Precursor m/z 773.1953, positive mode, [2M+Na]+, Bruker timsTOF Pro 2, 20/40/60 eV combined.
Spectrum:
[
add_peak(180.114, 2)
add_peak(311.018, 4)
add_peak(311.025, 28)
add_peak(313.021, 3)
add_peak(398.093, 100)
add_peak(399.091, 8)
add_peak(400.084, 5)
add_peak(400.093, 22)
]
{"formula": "C15H22ClN3O4S", "groups": "amide; methoxy; aniline nitrogen; sulfonamide; benzene ring; aryl chloride", "smiles": "CCN(CC)C(=O)c1ccc(NS(=O)(=O)N2CC(OC)C2)cc1Cl"}
